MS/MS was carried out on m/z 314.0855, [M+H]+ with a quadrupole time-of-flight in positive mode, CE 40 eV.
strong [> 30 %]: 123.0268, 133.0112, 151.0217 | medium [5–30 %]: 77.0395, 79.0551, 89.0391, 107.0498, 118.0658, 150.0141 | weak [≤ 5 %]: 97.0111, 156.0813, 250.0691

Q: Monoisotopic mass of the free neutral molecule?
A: 313.0773
Q: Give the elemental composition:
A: C17H15NO3S
Q: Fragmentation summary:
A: 151.0217 C8H7OS+; 133.0112 C8H5S+; 123.0268 C7H7S+
Q: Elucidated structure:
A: O=C(O)C1CN(C(=O)C2CC2c2ccsc2)c2ccccc21
